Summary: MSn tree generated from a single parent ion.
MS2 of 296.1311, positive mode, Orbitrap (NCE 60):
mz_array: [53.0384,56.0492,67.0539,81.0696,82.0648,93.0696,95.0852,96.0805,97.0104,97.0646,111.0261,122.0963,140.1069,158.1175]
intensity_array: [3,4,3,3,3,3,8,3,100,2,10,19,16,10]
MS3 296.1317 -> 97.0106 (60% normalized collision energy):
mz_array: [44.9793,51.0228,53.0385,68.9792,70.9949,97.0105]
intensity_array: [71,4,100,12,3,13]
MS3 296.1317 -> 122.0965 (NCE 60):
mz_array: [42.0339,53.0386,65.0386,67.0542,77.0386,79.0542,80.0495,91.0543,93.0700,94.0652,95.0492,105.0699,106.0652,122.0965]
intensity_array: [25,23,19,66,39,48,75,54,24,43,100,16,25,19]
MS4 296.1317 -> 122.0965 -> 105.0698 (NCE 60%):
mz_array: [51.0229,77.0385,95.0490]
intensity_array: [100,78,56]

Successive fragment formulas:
C15H22NO3S+ -(C10H17NO3)-> C5H5S+
C15H22NO3S+ -(C7H10O3S)-> C8H12N+ -(H3N)-> C8H9+
1. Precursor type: [M+H]+
2. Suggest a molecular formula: C15H21NO3S
3. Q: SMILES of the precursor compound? O=C(O)CCC1CCN(C(=O)CCc2cccs2)CC1
